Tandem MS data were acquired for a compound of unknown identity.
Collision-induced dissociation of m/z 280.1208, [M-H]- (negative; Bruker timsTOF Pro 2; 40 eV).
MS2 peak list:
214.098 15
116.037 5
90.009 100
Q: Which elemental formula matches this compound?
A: C15H15N5O
Q: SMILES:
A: N#Cc1cnn(-c2ccc(C(=O)N3CCCC3)cc2)c1N
Q: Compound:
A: 5-amino-1-[4-(pyrrolidine-1-carbonyl)phenyl]-1H-pyrazole-4-carbonitrile
